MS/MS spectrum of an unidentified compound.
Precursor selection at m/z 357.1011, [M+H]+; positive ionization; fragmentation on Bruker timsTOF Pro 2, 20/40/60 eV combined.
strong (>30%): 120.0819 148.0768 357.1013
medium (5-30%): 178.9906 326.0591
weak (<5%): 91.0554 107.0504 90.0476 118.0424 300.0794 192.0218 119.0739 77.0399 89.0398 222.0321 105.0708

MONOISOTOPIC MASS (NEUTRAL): 356.0928
Ion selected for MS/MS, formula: C19H18ClN2O3+
Can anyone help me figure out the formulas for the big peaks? 326.0591 C18H13ClNO3+, 178.9906 C9H4ClO2+, 148.0768 C9H10NO+, 120.0819 C8H10N+, 91.0554 C7H7+
What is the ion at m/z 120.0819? C8H10N+
Losses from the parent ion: CH5N (methylamine) to 326.0591
Which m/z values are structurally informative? 91.0554 = benzyl/tropylium, 77.0399 = phenyl
What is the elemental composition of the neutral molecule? C19H17ClN2O3
Sum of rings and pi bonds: 12
Functional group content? amide; benzene ring; furan; aryl chloride
Translate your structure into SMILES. CNC(=O)c1ccc(CN(C)C(=O)c2cc3cc(Cl)ccc3o2)cc1
